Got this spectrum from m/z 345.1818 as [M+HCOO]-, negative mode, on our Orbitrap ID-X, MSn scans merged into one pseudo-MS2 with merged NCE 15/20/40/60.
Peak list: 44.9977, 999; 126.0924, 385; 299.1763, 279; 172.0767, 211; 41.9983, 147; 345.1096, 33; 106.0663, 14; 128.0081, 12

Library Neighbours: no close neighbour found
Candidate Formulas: C18H24N2O2 (-0.6 ppm), C9H26FN6O2P (-1.0 ppm), C15H28ClF3 (+1.4 ppm), C10H26ClFN6O (-1.6 ppm); 11 CHNOPSFCl formulas within 5 ppm
Formula: C18H24N2O2
Fragments: 299.1763 C18H23N2O2-; 172.0767 C11H10NO-; 126.0924 C7H12NO-
Neutral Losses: CH2O2 (formic acid from the adduct) to 299.1763
Smiles: Cc1ccc(N2CC(NC(=O)C3CCCCC3)CC2=O)cc1
